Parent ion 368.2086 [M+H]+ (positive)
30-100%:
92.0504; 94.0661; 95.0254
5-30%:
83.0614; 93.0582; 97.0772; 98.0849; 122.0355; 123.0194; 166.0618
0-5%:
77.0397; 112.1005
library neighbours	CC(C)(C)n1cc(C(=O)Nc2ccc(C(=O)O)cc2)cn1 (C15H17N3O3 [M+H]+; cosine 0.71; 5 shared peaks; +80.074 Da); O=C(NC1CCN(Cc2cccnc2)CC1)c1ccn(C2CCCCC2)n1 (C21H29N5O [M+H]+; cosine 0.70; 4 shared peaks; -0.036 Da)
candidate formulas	C17H34FNO2S2 (-0.5 ppm), C20H25N5O2 (+1.4 ppm), C17H26FN5O3 (-1.8 ppm), C16H30FNO7 (+1.9 ppm), C12H29N7O4S (+3.1 ppm); 35 CHNOPSFCl formulas within 10 ppm
formula	C20H25N5O2
fragments	166.0618 C7H8N3O2+, 123.0194 C5H3N2O2+, 122.0355 C5H4N3O+, 98.0849 C5H10N2+, 95.0254 C4H3N2O+, 94.0661 C6H8N+, 93.0582 C6H7N+, 92.0504 C6H6N+
smiles	CC1CN(Cc2cccnc2)CCN1C(=O)c1cnc(OCC2CC2)cn1
instrument	Bruker timsTOF Pro 2
collision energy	60 eV
ccs	194.7
